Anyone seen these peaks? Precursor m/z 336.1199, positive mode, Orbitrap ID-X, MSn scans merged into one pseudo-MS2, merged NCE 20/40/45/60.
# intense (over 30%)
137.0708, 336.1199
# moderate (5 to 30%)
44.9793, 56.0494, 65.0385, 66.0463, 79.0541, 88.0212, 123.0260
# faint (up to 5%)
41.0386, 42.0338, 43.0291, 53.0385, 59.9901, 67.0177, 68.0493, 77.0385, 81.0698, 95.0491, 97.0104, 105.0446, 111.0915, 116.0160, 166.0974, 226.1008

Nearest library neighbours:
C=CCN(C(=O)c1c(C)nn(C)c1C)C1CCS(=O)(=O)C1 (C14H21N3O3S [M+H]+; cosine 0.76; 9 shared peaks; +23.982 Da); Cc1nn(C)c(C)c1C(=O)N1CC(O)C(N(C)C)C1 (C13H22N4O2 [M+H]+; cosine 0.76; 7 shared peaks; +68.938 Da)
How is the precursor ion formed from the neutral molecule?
[M+H]+
Write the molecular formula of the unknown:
C16H21N3OS2
Peak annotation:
137.0708 C7H9N2O+; 123.0260 C7H7S+; 88.0212 C3H6NS+
Report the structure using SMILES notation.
Cc1nn(C)c(C)c1C(=O)N1CCSC(c2cccs2)CC1
